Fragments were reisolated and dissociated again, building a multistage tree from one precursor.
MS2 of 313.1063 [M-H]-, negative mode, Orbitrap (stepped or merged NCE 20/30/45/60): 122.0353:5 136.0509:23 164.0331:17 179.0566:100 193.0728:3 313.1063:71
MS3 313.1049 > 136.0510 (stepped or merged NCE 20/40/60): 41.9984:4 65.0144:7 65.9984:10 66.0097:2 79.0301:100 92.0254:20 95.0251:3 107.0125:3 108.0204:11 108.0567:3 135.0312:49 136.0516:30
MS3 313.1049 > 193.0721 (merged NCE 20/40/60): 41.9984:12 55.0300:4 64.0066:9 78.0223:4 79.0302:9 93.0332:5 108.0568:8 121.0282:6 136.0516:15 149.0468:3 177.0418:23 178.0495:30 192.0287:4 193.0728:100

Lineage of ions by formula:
C14H13N6O3- -(C6H4N2O)-> C8H9N4O2-
Predicted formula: C14H14N6O3. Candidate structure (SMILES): c1cc(NC(=O)Cn2cnc3c2c(=O)n(C)c(=O)n3C)ccn1.
